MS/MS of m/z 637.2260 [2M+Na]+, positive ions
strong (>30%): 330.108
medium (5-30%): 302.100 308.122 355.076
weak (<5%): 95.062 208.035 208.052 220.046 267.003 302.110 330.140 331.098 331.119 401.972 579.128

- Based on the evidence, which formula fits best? C15H13N7O
- Predicted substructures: benzene ring, imidazole, pyrimidine
- Suggested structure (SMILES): Cn1ccnc1Cn1cnc2c(nnn2-c2ccccc2)c1=O
- Instrument: Bruker timsTOF Pro 2
- Collision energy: 40 eV
- Collision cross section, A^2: 228.4
